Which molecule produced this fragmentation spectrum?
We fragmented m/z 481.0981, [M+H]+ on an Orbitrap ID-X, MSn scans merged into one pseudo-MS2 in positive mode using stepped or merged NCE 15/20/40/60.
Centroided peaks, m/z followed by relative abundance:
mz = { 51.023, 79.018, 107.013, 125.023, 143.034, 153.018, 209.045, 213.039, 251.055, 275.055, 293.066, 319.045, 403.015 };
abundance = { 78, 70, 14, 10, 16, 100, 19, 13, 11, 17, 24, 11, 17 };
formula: C21H20O13
groups: ester; lactone; phenol; alcohol; methoxy; benzene ring
smiles: COc1c(O)cc2c(c1O)C1OC(COC(=O)c3cc(O)c(O)c(O)c3)C(O)C(O)C1OC2=O
name: 11-o-Galloylbergenin
